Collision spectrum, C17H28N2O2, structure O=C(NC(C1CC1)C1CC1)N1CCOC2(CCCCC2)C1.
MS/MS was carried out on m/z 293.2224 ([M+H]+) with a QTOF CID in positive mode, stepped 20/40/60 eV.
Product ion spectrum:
strong (>30%): 95.0862 [C7H11+] 293.2225 [C17H29N2O2+]
medium (5-30%): 93.0706 [C7H9+] 156.1394 [C9H18NO+] 182.1186 [C10H16NO2+]
weak (<5%): 67.0548 [C5H7+] 77.0393 [C6H5+] 91.0548 [C7H7+] 112.1128 [C7H14N+] 113.0969 [C7H13O+] 199.1448 [C10H19N2O2+]
CCS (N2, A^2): 173.2
